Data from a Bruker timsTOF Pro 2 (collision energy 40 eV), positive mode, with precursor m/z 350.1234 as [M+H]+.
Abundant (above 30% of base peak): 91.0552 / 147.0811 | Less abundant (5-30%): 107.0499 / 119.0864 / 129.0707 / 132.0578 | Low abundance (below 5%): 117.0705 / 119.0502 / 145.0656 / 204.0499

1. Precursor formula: C16H15F3N5O+
2. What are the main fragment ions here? 204.0499 C6H5F3N5+; 147.0811 C10H11O+; 119.0502 C8H7O+; 107.0499 C7H7O+
3. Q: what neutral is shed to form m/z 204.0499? C10H10O
4. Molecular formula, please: C16H14F3N5O
5. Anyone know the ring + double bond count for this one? 11
6. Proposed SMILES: FC(F)(F)c1cc(NCC2CCOc3ccccc32)n2ncnc2n1
7. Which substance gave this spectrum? N-[(3,4-dihydro-2H-1-benzopyran-4-yl)methyl]-5-(trifluoromethyl)-[1,2,4]triazolo[1,5-a]pyrimidin-7-amine
